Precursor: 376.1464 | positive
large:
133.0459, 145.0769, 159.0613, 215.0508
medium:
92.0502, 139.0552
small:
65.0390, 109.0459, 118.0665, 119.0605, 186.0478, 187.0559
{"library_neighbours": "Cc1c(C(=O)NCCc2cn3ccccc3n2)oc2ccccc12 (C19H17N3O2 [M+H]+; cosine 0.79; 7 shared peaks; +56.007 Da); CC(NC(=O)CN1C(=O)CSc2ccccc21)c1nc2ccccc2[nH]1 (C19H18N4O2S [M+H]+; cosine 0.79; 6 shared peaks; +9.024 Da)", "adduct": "[M+H]+", "neutral_mass": "375.1383", "formula": "C22H18FN3O2", "fragments": "215.0508 C13H8FO2+; 187.0559 C12H8FO+; 159.0613 C11H8F+", "smiles": "O=C(NCCc1nc2ccccc2[nH]1)c1ccc(Oc2ccc(F)cc2)cc1", "instrument": "Bruker timsTOF Pro 2", "collision_energy": "60 eV", "ccs": "199.3"}
